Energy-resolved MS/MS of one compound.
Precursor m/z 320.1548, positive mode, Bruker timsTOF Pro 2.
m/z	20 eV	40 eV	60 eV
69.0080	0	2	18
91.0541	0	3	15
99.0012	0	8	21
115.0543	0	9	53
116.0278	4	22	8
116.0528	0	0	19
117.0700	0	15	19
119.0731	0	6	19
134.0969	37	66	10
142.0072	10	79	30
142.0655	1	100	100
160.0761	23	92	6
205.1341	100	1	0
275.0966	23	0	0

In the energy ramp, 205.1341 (C12H17N2O+) starts as the base peak and 142.0655 (C10H8N+) ends as it.
Question: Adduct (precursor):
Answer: [M+H]+
Question: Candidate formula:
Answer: C15H21N5OS
Question: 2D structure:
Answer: Cc1ccc(C(CNC(=O)Nc2nnc(C)s2)N(C)C)cc1
